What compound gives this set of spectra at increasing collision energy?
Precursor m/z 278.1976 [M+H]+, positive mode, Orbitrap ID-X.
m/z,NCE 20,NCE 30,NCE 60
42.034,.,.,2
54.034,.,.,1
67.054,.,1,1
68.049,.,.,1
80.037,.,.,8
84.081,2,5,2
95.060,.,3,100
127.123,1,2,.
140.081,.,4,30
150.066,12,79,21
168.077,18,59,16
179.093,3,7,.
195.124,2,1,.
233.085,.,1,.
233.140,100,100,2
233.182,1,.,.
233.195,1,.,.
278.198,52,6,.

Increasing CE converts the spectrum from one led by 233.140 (C12H17N4O+) to one led by 95.060 (C5H7N2+).
FRAGMENTS: 233.140 C12H17N4O+; 150.066 C7H8N3O+; 95.060 C5H7N2+
FORMULA: C14H23N5O
SMILES: CN(C)c1cnc(C(=O)N2CCCC(N(C)C)C2)cn1
